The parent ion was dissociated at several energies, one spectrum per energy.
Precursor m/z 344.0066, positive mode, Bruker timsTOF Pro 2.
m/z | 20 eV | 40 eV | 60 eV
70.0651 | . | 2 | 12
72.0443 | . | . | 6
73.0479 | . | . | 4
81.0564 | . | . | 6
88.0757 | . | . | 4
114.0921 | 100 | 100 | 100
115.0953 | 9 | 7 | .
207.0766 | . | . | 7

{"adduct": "[M+H]+", "fragments": "114.0921 C6H12NO+, 70.0651 C4H8N+", "formula": "C12H14BrN3O2S", "smiles": "C=CCN(CCO)Cc1nc(-c2cc(Br)cs2)no1", "name": "2-({[3-(4-bromothiophen-2-yl)-1,2,4-oxadiazol-5-yl]methyl}(prop-2-en-1-yl)amino)ethan-1-ol"}
